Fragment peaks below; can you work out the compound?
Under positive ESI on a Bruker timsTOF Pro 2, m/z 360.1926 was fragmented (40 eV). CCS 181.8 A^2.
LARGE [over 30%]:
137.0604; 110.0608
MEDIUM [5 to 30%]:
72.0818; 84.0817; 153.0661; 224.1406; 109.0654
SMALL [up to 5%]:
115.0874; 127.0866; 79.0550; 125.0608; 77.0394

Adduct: [M+H]+
Precursor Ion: C19H26N3O4+
Fragments: 153.0661 C7H9N2O2+; 137.0604 C8H9O2+; 110.0608 C6H8NO+; 84.0817 C5H10N+; 72.0818 C4H10N+
Formula: C19H25N3O4
Smiles: COc1ccc2c(c1)OC(C)(C)CN(C(=O)NCCc1cc(C)no1)C2
